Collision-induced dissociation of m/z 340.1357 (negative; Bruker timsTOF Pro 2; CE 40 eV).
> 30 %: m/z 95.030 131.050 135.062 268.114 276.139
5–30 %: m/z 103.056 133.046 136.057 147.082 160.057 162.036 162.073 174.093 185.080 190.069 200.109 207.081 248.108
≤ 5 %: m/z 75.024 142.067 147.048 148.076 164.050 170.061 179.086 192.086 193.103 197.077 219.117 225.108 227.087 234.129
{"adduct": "[M-H]-", "formula": "C20H20FNO3", "fragments": "276.139 C19H18NO-; 268.114 C17H15FNO-; 135.062 C9H8F-; 131.050 C9H7O-; 95.030 C6H4F-", "name": "4-{3-[2-(3-fluorophenyl)pyrrolidin-1-yl]-3-oxopropyl}benzoic acid", "smiles": "O=C(O)c1ccc(CCC(=O)N2CCCC2c2cccc(F)c2)cc1"}
